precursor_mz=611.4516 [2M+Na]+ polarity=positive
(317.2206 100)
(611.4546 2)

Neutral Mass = 294.2307
Formula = C17H30N2O2
Precursor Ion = C34H60N4NaO4+
Fragments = 317.2206 C17H30N2NaO2+
Instrument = Bruker timsTOF Pro 2
Collision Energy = 20 eV
Ccs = 254.5
